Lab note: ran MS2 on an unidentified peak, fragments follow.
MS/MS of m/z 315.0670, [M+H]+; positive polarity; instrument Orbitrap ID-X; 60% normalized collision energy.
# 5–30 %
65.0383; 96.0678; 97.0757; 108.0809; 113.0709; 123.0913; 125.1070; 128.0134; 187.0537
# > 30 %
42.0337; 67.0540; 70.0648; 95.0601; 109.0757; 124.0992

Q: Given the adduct [M+H]+, what is the neutral mass? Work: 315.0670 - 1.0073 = 314.0597 Da.
Formula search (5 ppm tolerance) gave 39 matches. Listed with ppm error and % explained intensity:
C11H15N4O3PS -1.7 ppm, 100%
C8H13F2N4O5P +1.8 ppm, 100%
C12H15ClN4O2S -2.2 ppm, 100%
C13H16ClN2O3P +3.2 ppm, 100%
The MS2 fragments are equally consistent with C12H15ClN4O2S and with C11H15N4O3PS; C12H15ClN4O2S is the formula (-2.2 ppm, RDBE 7).
Can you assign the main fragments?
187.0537 C7H11N2O2S+, loss of C5H5ClN2
125.1070 C7H13N2+, loss of C5H3ClN2O2S
124.0992 C7H12N2+, loss of C5H4ClN2O2S
109.0757 C6H9N2+, loss of C6H7ClN2O2S
97.0757 C5H9N2+, loss of C7H7ClN2O2S
96.0678 C5H8N2+, loss of C7H8ClN2O2S
95.0601 C5H7N2+, loss of C7H9ClN2O2S
Substructures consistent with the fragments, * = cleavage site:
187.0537 *S(=O)(=O)c1c(C)nn(CC)c1C
125.1070 *c1c(C)nn(CC)c1C
124.0992 *c1c(C)nn(CC)c1C
97.0757 *c1c(C)nn(*)c1C
Top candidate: N-(3-chloropyridin-2-yl)-1-ethyl-3,5-dimethyl-1H-pyrazole-4-sulfonamide, C12H15ClN4O2S, SMILES c1(C)nn(CC)c(C)c1S(=O)(=O)Nc1ncccc1Cl
